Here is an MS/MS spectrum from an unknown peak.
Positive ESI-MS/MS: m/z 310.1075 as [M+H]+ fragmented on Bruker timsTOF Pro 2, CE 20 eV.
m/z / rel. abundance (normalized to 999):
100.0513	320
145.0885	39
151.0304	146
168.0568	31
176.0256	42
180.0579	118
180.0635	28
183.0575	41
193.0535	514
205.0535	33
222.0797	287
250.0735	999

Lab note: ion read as [M+H]+, so M = 310.1075 - 1.0073 = 309.1002 Da.
Note: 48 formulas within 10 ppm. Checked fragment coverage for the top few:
C13H16ClN5O2 +3.1 ppm, 100%
C12H16N5O3P +3.7 ppm, 100%
C11H12FN7O3 +5.4 ppm, 100%
C13H16ClN5O2 and C12H16N5O3P explain the fragments about equally well. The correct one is C13H16ClN5O2 (+3.1 ppm, RDBE 8).
Given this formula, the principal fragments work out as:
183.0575 C10H12ClO+, loss of C3H5N5O
180.0579 C10H11ClN+, loss of C3H6N4O2
176.0256 C10H7ClN+, loss of C3H10N4O2
168.0568 C9H11ClN+, loss of C4H6N4O2
151.0304 C9H8Cl+, loss of C4H9N5O2
145.0885 C10H11N+, loss of C3H6ClN4O2
Substructures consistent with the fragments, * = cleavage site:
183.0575 *C(C)C(OC)c1ccc(Cl)cc1
168.0568 *NC(C)C(*)c1ccc(Cl)cc1
151.0304 *C(C)C(*)c1ccc(Cl)cc1
These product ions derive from COC(c1ccc(Cl)cc1)C(C)NC(=O)Cn1cnnn1, molecular formula C13H16ClN5O2.
